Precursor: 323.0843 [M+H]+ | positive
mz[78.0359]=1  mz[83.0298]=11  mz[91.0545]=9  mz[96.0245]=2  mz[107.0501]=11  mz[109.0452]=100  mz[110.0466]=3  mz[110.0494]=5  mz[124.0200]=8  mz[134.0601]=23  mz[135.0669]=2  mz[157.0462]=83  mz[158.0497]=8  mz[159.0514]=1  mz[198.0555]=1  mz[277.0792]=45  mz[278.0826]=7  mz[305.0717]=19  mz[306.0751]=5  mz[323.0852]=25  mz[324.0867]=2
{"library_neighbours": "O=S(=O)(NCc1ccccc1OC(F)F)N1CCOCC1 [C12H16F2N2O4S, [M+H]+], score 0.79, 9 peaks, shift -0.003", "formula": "C15H12F2N2O4", "fragments": "277.0792 C14H11F2N2O2+, 157.0462 C8H7F2O+, 109.0452 C7H6F+", "diagnostic_ions": "91.0545 = benzyl/tropylium", "smiles": "O=C(NCc1ccccc1OC(F)F)c1ccc(C(=O)O)nc1", "name": "5-({[2-(difluoromethoxy)phenyl]methyl}carbamoyl)pyridine-2-carboxylic acid", "instrument": "Bruker timsTOF Pro 2", "collision_energy": "20/40/60 eV combined", "ccs": "173.8"}
